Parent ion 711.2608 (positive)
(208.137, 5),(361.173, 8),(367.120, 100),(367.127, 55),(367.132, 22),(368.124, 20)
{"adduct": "[2M+Na]+", "neutral_mass": "344.1348", "formula": "C16H19F3N2O3", "smiles": "C1COC(CCNC(=O)CNC(=O)c2ccc(C(F)(F)F)cc2)C1", "instrument": "Bruker timsTOF Pro 2", "collision_energy": "20 eV", "ccs": "256.8"}
